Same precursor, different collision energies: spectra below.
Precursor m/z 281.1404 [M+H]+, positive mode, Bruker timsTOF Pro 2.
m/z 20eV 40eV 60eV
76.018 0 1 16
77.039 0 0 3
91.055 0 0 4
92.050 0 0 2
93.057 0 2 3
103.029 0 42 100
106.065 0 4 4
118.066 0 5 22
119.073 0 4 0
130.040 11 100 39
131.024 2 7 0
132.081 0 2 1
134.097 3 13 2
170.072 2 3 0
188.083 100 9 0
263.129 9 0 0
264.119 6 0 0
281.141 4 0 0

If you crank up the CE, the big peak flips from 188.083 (C10H10N3O+) to 103.029 (C6H3N2+).
Q: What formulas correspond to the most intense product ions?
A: 188.083 C10H10N3O+; 134.097 C9H12N+; 130.040 C7H4N3+; 118.066 C8H8N+; 103.029 C6H3N2+; 76.018 C5H2N+
Q: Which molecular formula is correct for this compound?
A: C16H16N4O
Q: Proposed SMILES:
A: CC(CNc1ccccc1)NC(=O)c1ccc(C#N)cn1
